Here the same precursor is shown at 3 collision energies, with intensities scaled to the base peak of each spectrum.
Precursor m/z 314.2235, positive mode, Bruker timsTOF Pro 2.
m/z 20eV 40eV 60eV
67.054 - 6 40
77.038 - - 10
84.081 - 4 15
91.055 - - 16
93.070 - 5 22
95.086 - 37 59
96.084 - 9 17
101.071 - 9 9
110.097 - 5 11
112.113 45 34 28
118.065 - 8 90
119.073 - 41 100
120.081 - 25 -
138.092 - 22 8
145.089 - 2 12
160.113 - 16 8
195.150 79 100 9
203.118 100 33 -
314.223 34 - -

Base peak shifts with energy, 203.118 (C12H15N2O+) first, then 119.073 (C8H9N+) at the top of the ramp.
Question: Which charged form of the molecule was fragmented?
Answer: [M+H]+
Question: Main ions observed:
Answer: 203.118 C12H15N2O+, 195.150 C11H19N2O+, 160.113 C11H14N+, 145.089 C10H11N+, 138.092 C8H12NO+, 120.081 C8H10N+, 119.073 C8H9N+, 118.065 C8H8N+
Question: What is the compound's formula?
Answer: C19H27N3O
Question: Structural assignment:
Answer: c1ccc2c(c1)N(C(C)CNC(=O)N1CCCC3(CC3)C1)CC2
